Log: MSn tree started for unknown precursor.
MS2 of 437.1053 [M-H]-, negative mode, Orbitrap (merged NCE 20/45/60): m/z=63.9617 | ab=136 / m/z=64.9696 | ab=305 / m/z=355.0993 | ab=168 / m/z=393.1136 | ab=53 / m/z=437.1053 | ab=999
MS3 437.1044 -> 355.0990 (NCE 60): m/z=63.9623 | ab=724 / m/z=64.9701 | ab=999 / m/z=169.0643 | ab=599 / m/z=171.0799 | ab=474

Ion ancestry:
C19H22ClN4O4S- -(C4H2O2)-> C15H20ClN4O2S-
FORMULA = C19H23ClN4O4S
SMILES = Cc1nn2c(c1-c1ccc(Cl)c(S(=O)(=O)NCCC(C)C)c1)NC(=O)CCC2=O
